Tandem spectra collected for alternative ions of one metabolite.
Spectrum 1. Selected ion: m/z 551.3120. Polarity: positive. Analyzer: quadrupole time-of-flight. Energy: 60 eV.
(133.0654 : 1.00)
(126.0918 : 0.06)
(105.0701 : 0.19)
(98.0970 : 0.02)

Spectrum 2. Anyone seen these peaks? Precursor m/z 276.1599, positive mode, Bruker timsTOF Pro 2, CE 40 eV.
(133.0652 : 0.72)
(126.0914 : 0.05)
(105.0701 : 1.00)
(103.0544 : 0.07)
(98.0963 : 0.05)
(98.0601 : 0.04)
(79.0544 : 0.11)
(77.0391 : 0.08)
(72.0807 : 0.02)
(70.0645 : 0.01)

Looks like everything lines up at 275.1524 from 551.3120 as [2M+H]+, 275.1526 from 276.1599 as [M+H]+ neutral.
Determine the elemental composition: C16H21NO3
MS2 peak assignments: from the [M+H]+ precursor, 133.0652 C9H9O+; 105.0701 C8H9+; 103.0544 C8H7+; 79.0544 C6H7+; 77.0391 C6H5+
What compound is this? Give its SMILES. CCN1CC(COC(=O)c2cccc(C)c2C)CC1=O
